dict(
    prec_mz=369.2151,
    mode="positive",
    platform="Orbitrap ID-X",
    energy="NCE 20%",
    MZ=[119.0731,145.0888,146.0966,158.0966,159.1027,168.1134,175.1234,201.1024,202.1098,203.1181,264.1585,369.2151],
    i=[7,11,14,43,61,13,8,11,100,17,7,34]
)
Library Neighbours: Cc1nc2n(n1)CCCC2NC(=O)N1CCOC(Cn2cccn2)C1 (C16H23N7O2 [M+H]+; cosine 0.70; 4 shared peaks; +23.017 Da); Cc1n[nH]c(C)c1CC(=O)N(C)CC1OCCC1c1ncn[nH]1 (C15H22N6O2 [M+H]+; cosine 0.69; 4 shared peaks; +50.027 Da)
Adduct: [M]+
Candidate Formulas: C19H31NO6 (+1.4 ppm), C20H27N5O2 (-2.2 ppm), C12H29ClFN9O (-3.0 ppm), C13H32N5O5P (+4.2 ppm), C14H33Cl2N7 (-4.9 ppm); 18 CHNOPSFCl formulas within 5 ppm
Formula: C20H27N5O2
Precursor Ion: C20H27N5O2+
Fragments: 203.1181 C12H15N2O+, 202.1098 C10H12N5+, 158.0966 C11H12N+
Groups: aniline nitrogen, urea, benzene ring, piperidine, pyrrolidine
Smiles: Cc1noc(C2CCCN(C(=O)NCC3CCN(c4ccccc4)C3)C2)n1
